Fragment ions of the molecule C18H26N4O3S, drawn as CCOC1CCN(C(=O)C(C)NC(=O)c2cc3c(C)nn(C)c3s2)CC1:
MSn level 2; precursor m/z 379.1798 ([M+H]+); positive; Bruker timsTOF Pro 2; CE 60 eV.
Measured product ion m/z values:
107.061 = 15 <C6H7N2+>
110.007 = 20
112.022 = 18
119.061 = 13
120.069 = 22 <C7H8N2+>
124.023 = 13
135.014 = 17 <C7H5NS+>
136.022 = 14 <C7H6NS+>
137.019 = 19 <C6H5N2S+>
150.038 = 13
151.034 = 73 <C7H7N2S+>
152.041 = 46 <C7H8N2S+>
153.049 = 43 <C7H9N2S+>
161.095 = 14
165.012 = 12 <C7H5N2OS+>
179.028 = 95 <C8H7N2OS+>
193.044 = 15 <C9H9N2OS+>
194.076 = 12 <C9H12N3S+>
222.071 = 100 <C10H12N3OS+>
